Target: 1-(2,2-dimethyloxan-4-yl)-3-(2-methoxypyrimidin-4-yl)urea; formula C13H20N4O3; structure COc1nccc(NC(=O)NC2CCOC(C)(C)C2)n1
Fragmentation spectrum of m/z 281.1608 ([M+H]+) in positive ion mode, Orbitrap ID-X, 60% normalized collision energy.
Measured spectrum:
126.0659, 1000 C5H8N3O+ / 109.0393, 584 C5H5N2O+ / 95.0237, 140 C4H3N2O+ / 83.0600, 85 C4H7N2+ / 69.0444, 70 C3H5N2+ / 94.0397, 53 C4H4N3+ / 42.0337, 53 C2H4N+ / 56.0492, 39 C3H6N+
